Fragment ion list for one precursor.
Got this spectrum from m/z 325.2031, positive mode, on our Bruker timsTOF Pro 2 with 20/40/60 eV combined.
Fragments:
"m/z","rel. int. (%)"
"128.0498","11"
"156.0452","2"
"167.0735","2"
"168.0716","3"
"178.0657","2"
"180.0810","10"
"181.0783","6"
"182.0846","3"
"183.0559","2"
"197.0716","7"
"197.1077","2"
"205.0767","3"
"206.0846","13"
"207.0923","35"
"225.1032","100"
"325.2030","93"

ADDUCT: [M+H]+
FORMULA: C19H24N4O
SMILES: O=C(c1cc2ccccc2nc1N1CCCC1)N1CCCNCC1
